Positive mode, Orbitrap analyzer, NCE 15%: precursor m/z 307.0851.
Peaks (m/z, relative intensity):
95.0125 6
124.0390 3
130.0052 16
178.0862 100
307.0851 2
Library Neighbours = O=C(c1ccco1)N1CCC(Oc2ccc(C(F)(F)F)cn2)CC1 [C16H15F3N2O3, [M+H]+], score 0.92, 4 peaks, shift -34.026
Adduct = [M+H]+
Formula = C15H15ClN2O3
Rdbe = 9
Smiles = O=C(c1ccco1)N1CCC(Oc2ccncc2Cl)CC1
